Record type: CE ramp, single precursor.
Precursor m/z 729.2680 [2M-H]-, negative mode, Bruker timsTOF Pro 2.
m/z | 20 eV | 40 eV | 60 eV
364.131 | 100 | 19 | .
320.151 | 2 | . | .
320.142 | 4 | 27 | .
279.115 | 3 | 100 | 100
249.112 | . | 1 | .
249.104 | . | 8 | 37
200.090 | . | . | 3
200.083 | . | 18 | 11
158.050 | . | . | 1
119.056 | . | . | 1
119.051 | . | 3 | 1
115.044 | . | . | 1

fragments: 364.131 C20H18N3O4-, 320.142 C19H18N3O2-, 200.083 C11H10N3O-
formula: C20H19N3O4
smiles: COc1ccc(CNC(=O)c2ccc(-n3nccc3C)cc2)cc1C(=O)O
name: 2-methoxy-5-({[4-(5-methyl-1H-pyrazol-1-yl)phenyl]formamido}methyl)benzoic acid
